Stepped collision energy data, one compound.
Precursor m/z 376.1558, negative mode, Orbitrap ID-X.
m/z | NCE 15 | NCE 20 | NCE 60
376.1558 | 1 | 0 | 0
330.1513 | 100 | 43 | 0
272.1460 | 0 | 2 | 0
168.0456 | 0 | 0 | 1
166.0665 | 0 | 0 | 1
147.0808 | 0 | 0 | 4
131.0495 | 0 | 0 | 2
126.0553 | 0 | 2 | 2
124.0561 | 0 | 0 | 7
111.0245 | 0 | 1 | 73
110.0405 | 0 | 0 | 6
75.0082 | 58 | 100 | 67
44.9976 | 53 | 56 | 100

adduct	[M+HCOO]-
formula	C19H22FNO3
smiles	CC(O)(CCc1ccccc1)CNC(=O)COc1ccc(F)cc1
